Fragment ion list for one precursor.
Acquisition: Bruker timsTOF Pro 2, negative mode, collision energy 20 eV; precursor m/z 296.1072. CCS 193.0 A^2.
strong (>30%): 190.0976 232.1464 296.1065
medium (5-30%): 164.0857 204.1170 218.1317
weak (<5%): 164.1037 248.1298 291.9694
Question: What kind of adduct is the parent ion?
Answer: [M-H]-
Question: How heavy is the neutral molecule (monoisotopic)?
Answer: 297.1147
Question: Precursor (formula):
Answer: C13H18N3O3S-
Question: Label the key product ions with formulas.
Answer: 232.1464 C13H18N3O-, 218.1317 C12H16N3O-, 190.0976 C10H12N3O-
Question: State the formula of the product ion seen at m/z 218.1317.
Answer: C12H16N3O-
Question: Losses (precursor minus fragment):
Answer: O2S (sulfur dioxide) to 232.1464
Question: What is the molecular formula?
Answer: C13H19N3O3S
Question: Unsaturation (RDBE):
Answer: 6
Question: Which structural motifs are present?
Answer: amide, sulfone, pyrazole
Question: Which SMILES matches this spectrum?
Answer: O=S1(=O)CC(NC(=O)c2cnn(C3CCC3)c2)C1(C)C
